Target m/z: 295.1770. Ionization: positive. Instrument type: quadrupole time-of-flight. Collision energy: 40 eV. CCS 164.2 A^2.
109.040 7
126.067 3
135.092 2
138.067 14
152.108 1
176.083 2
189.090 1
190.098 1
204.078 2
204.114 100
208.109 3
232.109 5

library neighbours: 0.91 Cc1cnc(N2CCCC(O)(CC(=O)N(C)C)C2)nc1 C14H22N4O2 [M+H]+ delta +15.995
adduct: [M+H]+
neutral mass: 294.1692
formula: C14H22N4O3
smiles: COc1ccnc(N2CCCC(O)(CC(=O)N(C)C)C2)n1
name: 2-[3-hydroxy-1-(4-methoxypyrimidin-2-yl)piperidin-3-yl]-N,N-dimethylacetamide
